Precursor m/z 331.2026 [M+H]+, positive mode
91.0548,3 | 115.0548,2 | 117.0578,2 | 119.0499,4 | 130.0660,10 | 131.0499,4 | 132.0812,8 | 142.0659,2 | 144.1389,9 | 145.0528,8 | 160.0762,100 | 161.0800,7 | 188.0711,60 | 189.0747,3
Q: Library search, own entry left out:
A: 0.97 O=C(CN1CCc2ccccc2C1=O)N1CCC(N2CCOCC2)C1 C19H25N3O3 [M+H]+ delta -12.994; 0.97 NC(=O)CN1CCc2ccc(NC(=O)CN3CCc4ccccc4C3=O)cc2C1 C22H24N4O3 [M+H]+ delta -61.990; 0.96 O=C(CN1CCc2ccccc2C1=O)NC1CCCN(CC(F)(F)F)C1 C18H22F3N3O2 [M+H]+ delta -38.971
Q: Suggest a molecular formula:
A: C19H26N2O3
Q: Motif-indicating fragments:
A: 91.0548 = benzyl/tropylium
Q: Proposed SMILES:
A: COCC1CCCCN(C(=O)CN2CCc3ccccc3C2=O)C1
Q: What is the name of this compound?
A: 2-{2-[3-(methoxymethyl)azepan-1-yl]-2-oxoethyl}-1,2,3,4-tetrahydroisoquinolin-1-one
Q: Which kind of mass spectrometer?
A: Bruker timsTOF Pro 2
Q: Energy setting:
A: stepped 20/40/60 eV
Q: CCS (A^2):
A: 177.3
